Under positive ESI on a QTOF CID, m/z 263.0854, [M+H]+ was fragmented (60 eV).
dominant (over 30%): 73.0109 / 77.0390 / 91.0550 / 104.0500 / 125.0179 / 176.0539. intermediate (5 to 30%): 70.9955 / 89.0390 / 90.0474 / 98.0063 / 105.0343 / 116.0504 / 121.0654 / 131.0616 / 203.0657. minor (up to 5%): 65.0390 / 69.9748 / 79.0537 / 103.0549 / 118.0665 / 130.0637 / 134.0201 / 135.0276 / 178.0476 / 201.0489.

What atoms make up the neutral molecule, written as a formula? C13H14N2O2S
Canonical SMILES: COC(C(=O)Nc1nc(C)cs1)c1ccccc1
